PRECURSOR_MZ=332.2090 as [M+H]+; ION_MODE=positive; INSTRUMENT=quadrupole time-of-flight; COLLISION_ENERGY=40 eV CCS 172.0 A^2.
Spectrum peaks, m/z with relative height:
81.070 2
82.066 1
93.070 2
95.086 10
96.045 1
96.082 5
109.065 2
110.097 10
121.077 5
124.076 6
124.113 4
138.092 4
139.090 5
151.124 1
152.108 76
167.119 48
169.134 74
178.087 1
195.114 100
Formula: C17H25N5O2
Smiles: CN1CCC2(CCN(C(=O)NC3CCc4[nH]ncc4C3)CC2)C1=O
